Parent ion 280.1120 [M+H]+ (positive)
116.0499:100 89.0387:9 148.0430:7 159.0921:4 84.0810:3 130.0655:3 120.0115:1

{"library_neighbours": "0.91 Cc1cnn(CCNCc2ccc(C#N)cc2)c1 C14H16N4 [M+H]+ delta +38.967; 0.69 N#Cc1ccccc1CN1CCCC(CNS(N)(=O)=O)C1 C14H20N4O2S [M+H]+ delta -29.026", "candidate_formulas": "C13H14F5N (+0.3 ppm), C13H17N3O2S (+2.1 ppm), C6H17F3N5O2P (-8.9 ppm); 23 CHNOPSFCl formulas within 10 ppm", "formula": "C13H17N3O2S", "smiles": "N#Cc1cccc(CNCCN2CCCS2(=O)=O)c1", "instrument": "Bruker timsTOF Pro 2", "collision_energy": "40 eV", "ccs": "167.0"}
